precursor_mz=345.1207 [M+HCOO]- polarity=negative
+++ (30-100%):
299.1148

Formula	C15H16N4O3
Neutral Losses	CH2O2 (formic acid from the adduct) to 299.1148
Smiles	N1C(=O)COc2ccc(C(=O)Nc3cnn(C(C)C)c3)cc21
Instrument	Orbitrap ID-X
Collision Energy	20% (normalized)
